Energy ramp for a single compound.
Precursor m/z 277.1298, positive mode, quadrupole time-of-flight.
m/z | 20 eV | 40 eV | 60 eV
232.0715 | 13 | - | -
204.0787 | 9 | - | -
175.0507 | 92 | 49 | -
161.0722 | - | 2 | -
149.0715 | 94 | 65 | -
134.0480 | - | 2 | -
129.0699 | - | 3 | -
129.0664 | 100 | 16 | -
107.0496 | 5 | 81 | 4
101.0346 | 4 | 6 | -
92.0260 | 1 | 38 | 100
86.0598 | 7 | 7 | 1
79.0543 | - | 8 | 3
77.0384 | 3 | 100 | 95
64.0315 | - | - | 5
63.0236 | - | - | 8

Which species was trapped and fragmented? [M+H]+. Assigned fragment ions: 232.0715 C11H10N3O3+, 175.0507 C9H7N2O2+, 149.0715 C8H9N2O+, 107.0496 C7H7O+, 92.0260 C4H2N3+, 77.0384 C6H5+. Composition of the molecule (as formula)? C13H16N4O3. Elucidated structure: N(CC(=O)NCC)c1nc(-c2cccc(OC)c2)no1.
